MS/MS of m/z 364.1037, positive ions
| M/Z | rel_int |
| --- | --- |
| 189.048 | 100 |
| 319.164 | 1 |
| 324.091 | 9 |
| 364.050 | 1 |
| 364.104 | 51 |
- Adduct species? [M+H]+
- Formula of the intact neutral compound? C16H15F2N5OS
- SMILES: Cn1ncc(C(=O)NCCc2nc(-c3ccccn3)cs2)c1C(F)F
- MS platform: Orbitrap ID-X
- Energy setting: 20% (normalized)
